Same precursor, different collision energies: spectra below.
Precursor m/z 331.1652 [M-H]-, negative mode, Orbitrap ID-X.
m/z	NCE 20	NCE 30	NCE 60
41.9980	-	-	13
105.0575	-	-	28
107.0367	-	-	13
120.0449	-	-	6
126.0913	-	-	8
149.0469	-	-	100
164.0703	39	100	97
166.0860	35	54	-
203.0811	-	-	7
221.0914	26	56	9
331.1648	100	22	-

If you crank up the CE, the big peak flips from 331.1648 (C18H23N2O4-) to 149.0469 (C8H7NO2-).
FORMULA: C18H24N2O4
SMILES: COC(=O)c1ccc(NC(=O)CNC(=O)C2CCCCC2)c(C)c1
NAME: Methyl 4-(2-(cyclohexanecarboxamido)acetamido)-3-methylbenzoate
